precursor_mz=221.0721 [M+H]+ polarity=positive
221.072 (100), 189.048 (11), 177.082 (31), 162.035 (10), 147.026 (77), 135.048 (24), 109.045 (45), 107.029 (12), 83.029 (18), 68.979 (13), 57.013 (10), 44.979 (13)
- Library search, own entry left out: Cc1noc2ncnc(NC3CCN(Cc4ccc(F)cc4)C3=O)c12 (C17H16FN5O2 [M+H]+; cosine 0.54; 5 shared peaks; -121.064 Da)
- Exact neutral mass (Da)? 220.0648
- Neutral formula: C11H9FN2O2
- Fragment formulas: 177.082 C10H10FN2+; 109.045 C7H6F+
- Hallmark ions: 109.045 = fluorobenzyl
- What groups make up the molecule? carboxylic acid; benzene ring; pyrazole; aryl fluoride
- Structure, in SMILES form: Cc1nn(-c2cccc(F)c2)cc1C(=O)O
- Which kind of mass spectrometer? Orbitrap ID-X, MSn scans merged into one pseudo-MS2
- CE: merged NCE 20/40/45/60
